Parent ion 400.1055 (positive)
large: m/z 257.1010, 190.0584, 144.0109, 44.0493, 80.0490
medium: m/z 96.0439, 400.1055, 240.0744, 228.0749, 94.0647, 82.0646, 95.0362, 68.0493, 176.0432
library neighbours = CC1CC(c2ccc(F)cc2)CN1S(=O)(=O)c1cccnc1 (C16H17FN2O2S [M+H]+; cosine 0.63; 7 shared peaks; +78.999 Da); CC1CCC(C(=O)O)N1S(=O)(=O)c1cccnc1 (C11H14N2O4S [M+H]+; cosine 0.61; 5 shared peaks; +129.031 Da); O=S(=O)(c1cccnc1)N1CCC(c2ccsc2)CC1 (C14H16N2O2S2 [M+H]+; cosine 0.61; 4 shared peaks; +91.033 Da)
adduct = [M+H]+
formula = C16H16F3N5O2S
precursor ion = C16H17F3N5O2S+
fragments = 257.1010 C11H12F3N4+; 190.0584 C7H7F3N3+; 144.0109 C5H6NO2S+; 80.0490 C5H6N+; 44.0493 C2H6N+
smiles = O=S(=O)(c1cccnc1)N1CC2CN(c3nccc(C(F)(F)F)n3)CC2C1
instrument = Orbitrap ID-X
collision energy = NCE 45
